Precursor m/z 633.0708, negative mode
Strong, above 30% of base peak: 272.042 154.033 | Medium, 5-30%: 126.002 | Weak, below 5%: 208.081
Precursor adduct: [2M-H]-
Elemental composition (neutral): C12H15NO5S2
Which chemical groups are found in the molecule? carboxylic acid; amide; sulfone; thiophene
Proposed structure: CCN(C(=O)c1ccc(C(=O)O)s1)C1CCS(=O)(=O)C1
MS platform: Bruker timsTOF Pro 2
Collision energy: 60 eV
CCS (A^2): 236.3
